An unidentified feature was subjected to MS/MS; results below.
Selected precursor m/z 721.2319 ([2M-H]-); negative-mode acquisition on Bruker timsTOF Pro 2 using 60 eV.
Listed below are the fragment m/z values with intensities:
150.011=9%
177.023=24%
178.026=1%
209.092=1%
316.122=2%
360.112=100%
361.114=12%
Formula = C18H20ClN3O3
Smiles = O=C(O)CCC1CCCN(C(=O)c2ccn(-c3cccc(Cl)c3)n2)C1
